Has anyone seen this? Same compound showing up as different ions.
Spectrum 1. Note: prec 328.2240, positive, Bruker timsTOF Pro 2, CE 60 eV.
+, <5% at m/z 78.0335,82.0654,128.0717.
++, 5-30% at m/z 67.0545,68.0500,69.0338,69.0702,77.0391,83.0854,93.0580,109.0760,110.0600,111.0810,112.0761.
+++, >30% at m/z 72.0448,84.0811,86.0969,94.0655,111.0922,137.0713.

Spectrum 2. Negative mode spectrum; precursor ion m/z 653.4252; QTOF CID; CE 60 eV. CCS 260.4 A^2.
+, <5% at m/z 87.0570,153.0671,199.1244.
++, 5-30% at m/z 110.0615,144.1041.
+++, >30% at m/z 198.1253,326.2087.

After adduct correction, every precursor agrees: 327.2167 from 328.2240 as [M+H]+; 327.2162 from 653.4252 as [2M-H]-.
MolecularFormula:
C16H29N3O4
What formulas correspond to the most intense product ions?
from the [M+H]+ precursor, 137.0713 C7H9N2O+, 111.0922 C6H11N2+, 94.0655 C6H8N+, 84.0811 C5H10N+, 72.0448 C3H6NO+
Candidate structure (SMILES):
CCC(CC)(CC(=O)O)NC(=O)C1CCN(C(=O)N(C)C)CC1
